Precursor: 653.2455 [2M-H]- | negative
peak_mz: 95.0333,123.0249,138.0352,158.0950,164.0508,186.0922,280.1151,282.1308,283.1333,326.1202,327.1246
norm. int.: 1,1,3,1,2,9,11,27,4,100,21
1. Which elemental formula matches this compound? C19H18FNO3
2. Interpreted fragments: 326.1202 C19H17FNO3-; 186.0922 C12H12NO-
3. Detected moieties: carboxylic acid; amide; benzene ring; piperidine; aryl fluoride
4. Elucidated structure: O=C(O)c1ccccc1C1CCN(C(=O)c2ccc(F)cc2)CC1
5. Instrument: Bruker timsTOF Pro 2
6. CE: stepped 20/40/60 eV
7. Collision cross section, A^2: 255.8
